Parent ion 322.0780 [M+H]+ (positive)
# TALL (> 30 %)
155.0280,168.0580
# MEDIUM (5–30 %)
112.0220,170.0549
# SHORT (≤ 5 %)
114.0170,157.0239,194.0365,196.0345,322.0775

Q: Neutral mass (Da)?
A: 321.0703
Q: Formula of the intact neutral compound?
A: C15H16ClN3OS
Q: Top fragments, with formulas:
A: 168.0580 C9H11ClN+; 155.0280 C6H7N2OS+; 112.0220 C5H6NS+
Q: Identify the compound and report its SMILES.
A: Cc1cnc(CNC(=O)N2CCc3cc(Cl)ccc3C2)s1
Q: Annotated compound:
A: 6-chloro-N-[(5-methyl-1,3-thiazol-2-yl)methyl]-1,2,3,4-tetrahydroisoquinoline-2-carboxamide
Q: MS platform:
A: Bruker timsTOF Pro 2
Q: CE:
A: 20 eV
Q: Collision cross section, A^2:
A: 177.7
